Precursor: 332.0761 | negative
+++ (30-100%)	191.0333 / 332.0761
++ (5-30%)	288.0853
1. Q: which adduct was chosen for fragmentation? [M-H]-
2. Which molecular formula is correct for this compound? C17H16FNO3S
3. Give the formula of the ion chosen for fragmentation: C17H15FNO3S-
4. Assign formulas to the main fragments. 288.0853 C16H15FNOS-; 191.0333 C11H8FS-
5. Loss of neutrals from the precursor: CO2 (carbon dioxide) to 288.0853
6. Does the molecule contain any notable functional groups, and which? carboxylic acid; amide; benzene ring; pyrrolidine; thiophene; aryl fluoride
7. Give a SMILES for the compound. Cc1cc(C(=O)N2CCC(C(=O)O)C2)sc1-c1ccc(F)cc1
8. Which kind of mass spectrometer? Bruker timsTOF Pro 2
9. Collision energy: stepped 20/40/60 eV
10. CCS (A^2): 193.6
